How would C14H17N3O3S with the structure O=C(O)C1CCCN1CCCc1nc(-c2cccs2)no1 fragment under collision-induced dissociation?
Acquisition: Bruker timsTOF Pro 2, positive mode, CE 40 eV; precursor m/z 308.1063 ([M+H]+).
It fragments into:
-----
- 70.0654 | 7 [C4H8N+]
- 87.0441 | 5 [C4H7O2+]
- 98.0064 | 5
- 110.0969 | 13 [C7H12N+]
- 114.0555 | 9 [C5H8NO2+]
- 116.0715 | 6 [C5H10NO2+]
- 120.0815 | 4 [C8H10N+]
- 123.0017 | 45 [C5H3N2S+]
- 128.0714 | 4 [C6H10NO2+]
- 138.0918 | 26 [C8H12NO+]
- 150.9970 | 100 [C6H3N2OS+]
- 151.0336 | 3 [C7H7N2S+]
- 156.1025 | 10 [C8H14NO2+]
- 165.0490 | 26 [C8H9N2S+]
- 184.0975 | 14
- 193.0437 | 56 [C9H9N2OS+]
-----
